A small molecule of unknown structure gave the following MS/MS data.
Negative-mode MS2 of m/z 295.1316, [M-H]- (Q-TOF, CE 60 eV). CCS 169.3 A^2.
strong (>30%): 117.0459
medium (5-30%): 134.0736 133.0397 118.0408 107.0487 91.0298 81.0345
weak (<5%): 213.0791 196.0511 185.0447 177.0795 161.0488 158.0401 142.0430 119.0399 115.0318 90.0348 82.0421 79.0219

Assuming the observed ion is [M-H]-, M is 295.1316 + 1.0073 = 296.1389 Da.
Got 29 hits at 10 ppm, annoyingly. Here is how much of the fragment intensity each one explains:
C15H16N6O +1.1 ppm, 98%
C12H17FN6O2 -2.8 ppm, 97%
C13H21N4O2P -4.5 ppm, 96%
C14H21ClN4O -5.1 ppm, 96%
C14H20N2O5 +5.6 ppm, 91%
Highest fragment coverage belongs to C15H16N6O, which deviates by +1.1 ppm and has RDBE 11.
Sub-formulas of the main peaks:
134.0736 C7H8N3-, loss of C8H7N3O
118.0408 C6H4N3-, loss of C9H11N3O
117.0459 C7H5N2-, loss of C8H10N4O
91.0298 C5H3N2-, loss of C10H12N4O
81.0345 C5H5O-, loss of C10H10N6
Possible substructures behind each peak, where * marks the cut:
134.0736 *CCCCC(*)c1nc[nH]n1
117.0459 *c1ccc2nccn2c1
Name: 1-{imidazo[1,2-a]pyridine-6-carbonyl}-2-(1H-1,2,4-triazol-3-yl)piperidine; Formula: C15H16N6O; SMILES: C(=O)(c1ccc2nccn2c1)N1CCCCC1c1nc[nH]n1
